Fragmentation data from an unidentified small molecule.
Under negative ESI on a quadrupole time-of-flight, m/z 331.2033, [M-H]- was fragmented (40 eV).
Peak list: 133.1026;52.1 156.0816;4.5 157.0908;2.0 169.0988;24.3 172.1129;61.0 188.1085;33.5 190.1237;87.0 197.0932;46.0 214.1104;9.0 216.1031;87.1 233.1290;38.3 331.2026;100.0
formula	C19H28N2O3
smiles	CC1(NC(=O)CNC(=O)c2ccc(C(C)(C)C)cc2)CCOCC1
